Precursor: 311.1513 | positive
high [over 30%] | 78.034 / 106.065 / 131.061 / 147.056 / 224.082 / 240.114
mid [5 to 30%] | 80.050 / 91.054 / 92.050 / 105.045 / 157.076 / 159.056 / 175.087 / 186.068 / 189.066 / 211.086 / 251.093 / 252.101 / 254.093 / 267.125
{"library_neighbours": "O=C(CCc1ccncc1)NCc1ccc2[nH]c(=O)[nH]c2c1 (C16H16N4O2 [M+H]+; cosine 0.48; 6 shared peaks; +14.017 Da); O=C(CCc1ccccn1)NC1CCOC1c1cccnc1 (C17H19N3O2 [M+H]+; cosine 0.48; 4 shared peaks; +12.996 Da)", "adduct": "[M+H]+", "formula": "C17H18N4O2", "precursor_ion": "C17H19N4O2+", "fragments": "189.066 C10H9N2O2+; 131.061 C8H7N2+; 78.034 C5H4N+", "smiles": "Cc1noc2nc(C(C)C)cc(C(=O)N(C)c3ccccn3)c12", "instrument": "Bruker timsTOF Pro 2", "collision_energy": "60 eV", "ccs": "170.9"}
